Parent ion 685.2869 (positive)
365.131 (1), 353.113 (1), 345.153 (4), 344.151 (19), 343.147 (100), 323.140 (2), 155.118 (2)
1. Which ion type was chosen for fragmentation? [2M+H]+
2. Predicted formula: C16H20F2N2O4
3. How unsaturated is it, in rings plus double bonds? 7
4. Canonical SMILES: O=C(NCc1cc2c(cc1OC(F)F)OCO2)NC1CCCCC1
5. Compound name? 1-cyclohexyl-3-{[6-(difluoromethoxy)-1,3-dioxaindan-5-yl]methyl}urea
6. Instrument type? Bruker timsTOF Pro 2
7. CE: 20 eV
8. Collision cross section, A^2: 256.2
